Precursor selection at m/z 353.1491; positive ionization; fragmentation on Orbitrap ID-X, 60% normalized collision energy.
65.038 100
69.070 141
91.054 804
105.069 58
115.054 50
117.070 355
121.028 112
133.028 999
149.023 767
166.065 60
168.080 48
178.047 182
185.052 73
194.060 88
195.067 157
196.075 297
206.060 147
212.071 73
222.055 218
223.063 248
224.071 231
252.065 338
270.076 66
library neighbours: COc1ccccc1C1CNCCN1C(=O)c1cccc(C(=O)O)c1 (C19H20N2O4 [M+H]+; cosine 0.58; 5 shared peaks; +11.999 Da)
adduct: [M+H]+
candidate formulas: C20H20N2O4 (-1.4 ppm), C10H24ClF3N6S (-1.6 ppm), C15H29ClN2OS2 (+2.4 ppm), C13H17FN8O3 (+3.0 ppm); 37 CHNOPSFCl formulas within 5 ppm
formula: C20H20N2O4
fragments: 149.023 C8H5O3+; 133.028 C8H5O2+; 91.054 C7H7+
smiles: O=C(O)c1cccc(C(=O)Nc2cccc(C(=O)N3CCCCC3)c2)c1
